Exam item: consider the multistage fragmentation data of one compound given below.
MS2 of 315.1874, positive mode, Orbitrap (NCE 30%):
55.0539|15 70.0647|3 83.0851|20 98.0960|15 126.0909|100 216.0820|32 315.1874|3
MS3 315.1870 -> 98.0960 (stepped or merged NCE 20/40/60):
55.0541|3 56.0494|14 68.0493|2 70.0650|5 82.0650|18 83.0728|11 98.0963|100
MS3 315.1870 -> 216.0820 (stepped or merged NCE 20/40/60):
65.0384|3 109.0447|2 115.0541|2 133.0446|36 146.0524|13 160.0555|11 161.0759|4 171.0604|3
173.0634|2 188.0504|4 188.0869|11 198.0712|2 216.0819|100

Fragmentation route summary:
C19H24FN2O+ -(C13H12FNO)-> C6H12N+
C19H24FN2O+ -(C6H13N)-> C13H11FNO+
{"adduct": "[M+H]+", "formula": "C19H23FN2O", "smiles": "CCn1cc(-c2ccc(F)cc2)cc1C(=O)N1CCCCCC1", "name": "1-[1-ETHYL-4-(4-FLUOROPHENYL)-1H-PYRROLE-2-CARBONYL]AZEPANE"}
